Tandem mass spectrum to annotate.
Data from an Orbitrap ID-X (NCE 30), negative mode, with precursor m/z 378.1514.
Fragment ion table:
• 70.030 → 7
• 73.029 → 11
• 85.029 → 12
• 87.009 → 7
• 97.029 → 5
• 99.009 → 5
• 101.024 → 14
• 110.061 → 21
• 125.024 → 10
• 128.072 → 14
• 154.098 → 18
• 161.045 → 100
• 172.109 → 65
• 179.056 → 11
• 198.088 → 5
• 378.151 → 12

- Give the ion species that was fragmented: [M-H]-
- Monoisotopic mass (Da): 379.1591
- Calculated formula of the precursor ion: C14H24N3O9-
- What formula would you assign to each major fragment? 172.109 C7H14N3O2-, 161.045 C6H9O5-, 110.061 C6H8NO-
- Label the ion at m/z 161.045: C6H9O5-
- What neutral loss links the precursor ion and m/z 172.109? C7H10O7
- What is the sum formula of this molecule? C14H25N3O9
- Calc. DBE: 4
- What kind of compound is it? Organic oxygen compounds > Organooxygen compounds > Carbohydrates and carbohydrate conjugates
- Can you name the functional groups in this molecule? carboxylic acid, alcohol, primary amine
- Predicted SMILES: CC1OC(OC2C(O)C(O)C(O)C(O)C2O)C(N)CC1N=C(N)C(=O)O
- What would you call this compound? Kasuminl
